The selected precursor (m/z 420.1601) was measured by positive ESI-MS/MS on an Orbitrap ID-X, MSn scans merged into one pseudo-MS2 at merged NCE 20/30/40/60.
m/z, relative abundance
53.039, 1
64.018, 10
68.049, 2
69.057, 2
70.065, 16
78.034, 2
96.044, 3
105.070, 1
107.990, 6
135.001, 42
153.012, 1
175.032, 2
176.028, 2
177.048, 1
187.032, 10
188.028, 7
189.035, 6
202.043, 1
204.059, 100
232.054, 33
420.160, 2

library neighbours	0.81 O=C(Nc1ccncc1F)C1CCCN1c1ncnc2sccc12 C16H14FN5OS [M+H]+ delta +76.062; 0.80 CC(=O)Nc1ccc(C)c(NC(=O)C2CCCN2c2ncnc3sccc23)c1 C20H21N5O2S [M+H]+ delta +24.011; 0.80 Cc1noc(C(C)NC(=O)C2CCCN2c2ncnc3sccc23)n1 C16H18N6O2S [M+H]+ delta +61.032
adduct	[M+H]+
neutral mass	419.1528
formula	C21H21N7OS
fragments	232.054 C11H10N3OS+, 204.059 C10H10N3S+, 135.001 C6H3N2S+
smiles	O=C(NCc1cccc(Cn2cncn2)c1)C1CCCN1c1ncnc2sccc12
